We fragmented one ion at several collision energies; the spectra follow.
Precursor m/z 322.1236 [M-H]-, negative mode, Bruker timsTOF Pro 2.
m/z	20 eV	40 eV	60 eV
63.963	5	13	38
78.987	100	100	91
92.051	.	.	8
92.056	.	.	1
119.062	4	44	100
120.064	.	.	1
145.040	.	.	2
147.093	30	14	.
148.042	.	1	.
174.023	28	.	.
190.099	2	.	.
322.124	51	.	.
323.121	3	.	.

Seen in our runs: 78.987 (CH3O2S-) tops the low-energy scan, 119.062 (C7H7N2-) tops the high-energy scan.
1. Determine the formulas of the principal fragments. 174.023 C6H8NO3S-; 147.093 C9H11N2-; 119.062 C7H7N2-; 78.987 CH3O2S-; 63.963 O2S-
2. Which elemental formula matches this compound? C15H21N3O3S
3. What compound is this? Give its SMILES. CS(=O)(=O)C1CCN(C(=O)Nc2ccc(C3CCC3)cn2)C1
4. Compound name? N-(5-cyclobutylpyridin-2-yl)-3-methanesulfonylpyrrolidine-1-carboxamide
